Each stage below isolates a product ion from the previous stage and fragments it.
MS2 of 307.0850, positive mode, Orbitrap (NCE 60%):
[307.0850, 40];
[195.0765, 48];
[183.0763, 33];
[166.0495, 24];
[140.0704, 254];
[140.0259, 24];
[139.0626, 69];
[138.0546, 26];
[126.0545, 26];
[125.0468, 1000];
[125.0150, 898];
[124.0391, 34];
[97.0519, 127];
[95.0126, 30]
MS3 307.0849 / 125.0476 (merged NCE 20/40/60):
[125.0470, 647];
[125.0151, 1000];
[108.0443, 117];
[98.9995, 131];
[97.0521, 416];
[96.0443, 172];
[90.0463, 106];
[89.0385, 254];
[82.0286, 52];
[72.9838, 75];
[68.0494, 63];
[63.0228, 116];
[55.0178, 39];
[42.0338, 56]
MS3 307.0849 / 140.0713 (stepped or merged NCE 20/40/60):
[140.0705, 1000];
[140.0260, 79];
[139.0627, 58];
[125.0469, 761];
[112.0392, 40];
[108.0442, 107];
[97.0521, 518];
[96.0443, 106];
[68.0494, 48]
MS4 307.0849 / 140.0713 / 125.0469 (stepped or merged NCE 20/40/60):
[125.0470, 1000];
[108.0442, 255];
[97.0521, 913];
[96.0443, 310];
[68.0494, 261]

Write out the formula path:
C15H16ClN2O3+, minus C8H6ClNO gives C7H10NO2+, minus CH3 gives C6H7NO2+
Q: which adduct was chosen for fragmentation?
[M+H]+
Which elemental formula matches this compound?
C15H15ClN2O3
Which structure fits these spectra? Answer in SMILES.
COc1cn(C)c(C(=O)NCc2ccc(Cl)cc2)cc1=O
